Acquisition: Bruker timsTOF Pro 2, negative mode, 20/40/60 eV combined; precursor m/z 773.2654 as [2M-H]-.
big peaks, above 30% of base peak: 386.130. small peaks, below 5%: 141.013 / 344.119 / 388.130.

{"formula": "C18H21N5O3S", "fragments": "141.013 C5H5N2OS-", "smiles": "CC(=O)Nc1nc(C(=O)Nc2cccc(CN3CCCC3C(N)=O)c2)cs1"}
